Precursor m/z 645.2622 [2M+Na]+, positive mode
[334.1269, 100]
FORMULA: C15H21NO6
INSTRUMENT: Bruker timsTOF Pro 2
COLLISION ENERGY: 40 eV
CCS: 235.3
